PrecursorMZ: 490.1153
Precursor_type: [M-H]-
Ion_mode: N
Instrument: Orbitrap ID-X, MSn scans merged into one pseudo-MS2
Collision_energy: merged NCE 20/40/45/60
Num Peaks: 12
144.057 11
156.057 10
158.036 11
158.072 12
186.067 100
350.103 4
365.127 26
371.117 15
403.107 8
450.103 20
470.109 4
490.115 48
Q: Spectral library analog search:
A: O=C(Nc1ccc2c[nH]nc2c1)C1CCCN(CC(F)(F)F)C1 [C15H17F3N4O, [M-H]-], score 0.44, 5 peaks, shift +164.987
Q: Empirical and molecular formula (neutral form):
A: C22H20F3N5O3S
Q: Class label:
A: Organoheterocyclic compounds > Quinolines and derivatives > Quinolones and derivatives
Q: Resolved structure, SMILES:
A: CS(=O)(=O)c1cccc(CNc2nc(Nc3ccc4c(c3)CCC(=O)N4)ncc2C(F)(F)F)c1
